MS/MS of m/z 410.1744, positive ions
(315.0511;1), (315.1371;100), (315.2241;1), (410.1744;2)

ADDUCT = [M+H]+
FORMULA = C22H24ClN5O
FRAGMENTS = 315.1371 C17H20ClN4+
RDBE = 13
SMILES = CN1Cc2cc(Cl)ccc2-n2c(nnc2C2CCC(Oc3ccccn3)CC2)C1
NAME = Balovaptan
INSTRUMENT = Orbitrap ID-X
COLLISION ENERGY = NCE 15%
